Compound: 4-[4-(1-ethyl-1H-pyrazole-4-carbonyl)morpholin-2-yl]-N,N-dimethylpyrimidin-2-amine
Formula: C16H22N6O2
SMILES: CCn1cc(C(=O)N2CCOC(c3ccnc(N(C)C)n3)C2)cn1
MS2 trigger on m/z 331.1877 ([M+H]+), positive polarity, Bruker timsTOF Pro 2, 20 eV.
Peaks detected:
strong (>30%): 123.056 [C6H7N2O+] 166.098 [C8H12N3O+] 331.188 [C16H23N6O2+]
medium (5-30%): 235.121 [C11H15N4O2+]
